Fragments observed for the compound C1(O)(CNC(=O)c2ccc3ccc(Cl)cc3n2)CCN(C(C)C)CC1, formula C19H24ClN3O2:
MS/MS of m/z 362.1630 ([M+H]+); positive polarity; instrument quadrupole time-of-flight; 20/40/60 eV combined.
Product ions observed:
MZ, Abund, label
72.0810, 9, C4H10N+
81.0572, 5, C5H7N+
96.0810, 34, C6H10N+
126.1279, 6, C8H16N+
138.1282, 31, C9H16N+
162.0112, 91, C9H5ClN+
181.1341, 6, C10H17N2O+
189.0218, 16, C10H6ClN2+
190.0060, 8, C10H5ClNO+
255.0691, 7, C15H12ClN2+
273.0785, 19, C15H14ClN2O+
326.1417, 11, C19H21ClN3+
344.1529, 59, C19H23ClN3O+
362.1637, 100, C19H25ClN3O2+
Ion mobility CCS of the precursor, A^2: 194.5
